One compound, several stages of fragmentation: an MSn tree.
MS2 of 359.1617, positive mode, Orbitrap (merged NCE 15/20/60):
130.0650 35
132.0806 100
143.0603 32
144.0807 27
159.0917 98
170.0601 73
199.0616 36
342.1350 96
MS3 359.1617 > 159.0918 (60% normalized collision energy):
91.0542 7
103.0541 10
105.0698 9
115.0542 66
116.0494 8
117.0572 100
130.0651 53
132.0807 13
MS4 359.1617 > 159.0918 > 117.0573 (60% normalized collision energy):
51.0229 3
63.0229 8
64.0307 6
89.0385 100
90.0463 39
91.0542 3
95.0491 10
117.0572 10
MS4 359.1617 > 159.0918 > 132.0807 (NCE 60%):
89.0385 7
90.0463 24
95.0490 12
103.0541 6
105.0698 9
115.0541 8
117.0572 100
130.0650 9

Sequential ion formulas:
C20H19N6O+ -(C10H8N4O)-> C10H11N2+ -(C2H4N)-> C8H7N+
C20H19N6O+ -(C10H8N4O)-> C10H11N2+ -(CHN)-> C9H10N+
ADDUCT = [M+H]+
FORMULA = C20H18N6O
SMILES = NC(Cc1c[nH]c2ccccc12)C(=O)NN=Cc1ccc2nccnc2c1
NAME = Rhosin
